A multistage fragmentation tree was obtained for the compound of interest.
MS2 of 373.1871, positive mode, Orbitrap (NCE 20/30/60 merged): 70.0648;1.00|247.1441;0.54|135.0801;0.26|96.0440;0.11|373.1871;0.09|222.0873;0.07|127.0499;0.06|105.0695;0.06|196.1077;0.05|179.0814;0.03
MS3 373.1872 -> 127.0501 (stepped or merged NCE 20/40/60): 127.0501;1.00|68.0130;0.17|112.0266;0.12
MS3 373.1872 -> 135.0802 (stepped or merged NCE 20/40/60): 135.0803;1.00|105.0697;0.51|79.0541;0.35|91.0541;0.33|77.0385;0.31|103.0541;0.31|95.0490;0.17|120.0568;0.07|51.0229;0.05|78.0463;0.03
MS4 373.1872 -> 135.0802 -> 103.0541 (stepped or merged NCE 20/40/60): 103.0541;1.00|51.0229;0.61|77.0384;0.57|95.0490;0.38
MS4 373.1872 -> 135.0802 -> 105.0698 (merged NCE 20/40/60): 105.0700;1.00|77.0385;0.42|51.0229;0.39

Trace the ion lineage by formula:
C19H25N4O4+ -(C14H18N2O2)-> C5H7N2O2+
C19H25N4O4+ -(C10H14N4O3)-> C9H11O+ -(CH4O)-> C8H7+
C19H25N4O4+ -(C10H14N4O3)-> C9H11O+ -(CH2O)-> C8H9+
{"adduct": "[M+H]+", "formula": "C19H24N4O4", "smiles": "COc1ccc(CCNC(=O)N2CCC(Oc3nccnc3OC)C2)cc1"}
